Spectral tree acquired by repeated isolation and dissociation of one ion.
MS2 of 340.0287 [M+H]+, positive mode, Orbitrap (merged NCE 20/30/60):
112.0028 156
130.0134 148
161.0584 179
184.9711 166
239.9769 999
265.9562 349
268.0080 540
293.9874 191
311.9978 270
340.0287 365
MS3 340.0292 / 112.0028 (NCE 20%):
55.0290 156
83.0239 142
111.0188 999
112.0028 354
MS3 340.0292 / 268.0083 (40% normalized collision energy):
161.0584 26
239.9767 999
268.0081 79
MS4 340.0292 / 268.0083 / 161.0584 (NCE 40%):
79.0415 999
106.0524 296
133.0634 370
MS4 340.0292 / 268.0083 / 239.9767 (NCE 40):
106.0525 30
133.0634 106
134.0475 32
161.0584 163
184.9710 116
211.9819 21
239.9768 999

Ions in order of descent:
C13H15BrN3O3+, minus C9H13BrN2 gives C4H2NO3+
C13H15BrN3O3+, minus C3H4O2 gives C10H11BrN3O+, minus C2H4 gives C8H7BrN3O+
Best-fit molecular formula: C13H14BrN3O3. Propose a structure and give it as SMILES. CCOc1nc(C(=O)N(CC)c2ccc(Br)cn2)co1.
